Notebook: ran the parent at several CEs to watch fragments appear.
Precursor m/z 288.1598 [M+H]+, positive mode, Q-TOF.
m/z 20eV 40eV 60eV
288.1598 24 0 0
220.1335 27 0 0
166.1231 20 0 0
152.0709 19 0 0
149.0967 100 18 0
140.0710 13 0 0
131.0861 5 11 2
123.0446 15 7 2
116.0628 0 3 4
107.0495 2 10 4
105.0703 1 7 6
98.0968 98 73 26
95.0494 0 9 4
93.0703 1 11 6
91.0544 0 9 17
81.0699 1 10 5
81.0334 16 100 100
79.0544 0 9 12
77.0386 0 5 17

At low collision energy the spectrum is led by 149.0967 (C10H13O+); at high energy, 81.0334 (C5H5O+) takes over.
{"fragments": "220.1335 C13H18NO2+; 166.1231 C10H16NO+; 152.0709 C8H10NO2+; 149.0967 C10H13O+; 140.0710 C7H10NO2+; 131.0861 C10H11+; 123.0446 C7H7O2+; 98.0968 C6H12N+", "formula": "C17H21NO3", "smiles": "c1coc(C2CC(C)CCN2C(=O)CCc2ccco2)c1"}
